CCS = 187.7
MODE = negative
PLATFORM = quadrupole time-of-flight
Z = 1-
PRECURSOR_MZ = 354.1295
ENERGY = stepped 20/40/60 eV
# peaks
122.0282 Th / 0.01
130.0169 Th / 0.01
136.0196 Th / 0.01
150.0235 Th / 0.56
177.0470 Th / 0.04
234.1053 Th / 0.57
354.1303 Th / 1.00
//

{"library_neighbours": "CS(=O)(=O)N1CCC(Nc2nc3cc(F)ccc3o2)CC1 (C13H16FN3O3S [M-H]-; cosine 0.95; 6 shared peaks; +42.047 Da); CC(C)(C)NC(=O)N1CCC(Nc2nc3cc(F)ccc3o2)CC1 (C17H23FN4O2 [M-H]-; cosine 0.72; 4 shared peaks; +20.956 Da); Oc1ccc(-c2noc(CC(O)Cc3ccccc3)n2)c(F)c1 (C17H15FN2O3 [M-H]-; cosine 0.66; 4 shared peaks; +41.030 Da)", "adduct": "[M-H]-", "candidate_formulas": "C14H16F3N7O (-0.2 ppm), C10H21F4N3O6 (+0.4 ppm), C16H22FN3O3S (+0.5 ppm), C13H21ClF3N5O (-5.3 ppm); 70 CHNOPSFCl formulas within 10 ppm", "formula": "C16H22FN3O3S", "fragments": "234.1053 C12H13FN3O-; 177.0470 C9H6FN2O-", "smiles": "CC(C)CS(=O)(=O)N1CCC(Nc2nc3cc(F)ccc3o2)CC1"}
